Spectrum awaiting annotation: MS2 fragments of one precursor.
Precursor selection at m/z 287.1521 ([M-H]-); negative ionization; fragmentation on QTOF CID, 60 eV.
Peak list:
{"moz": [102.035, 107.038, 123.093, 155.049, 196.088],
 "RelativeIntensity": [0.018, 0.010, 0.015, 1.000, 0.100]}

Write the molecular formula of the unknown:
C15H20N4O2
Structure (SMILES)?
COc1ccccc1-n1nc(C(C)(C)C)cc1NC(N)=O
What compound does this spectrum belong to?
[3-tert-butyl-1-(2-methoxyphenyl)-1H-pyrazol-5-yl]urea
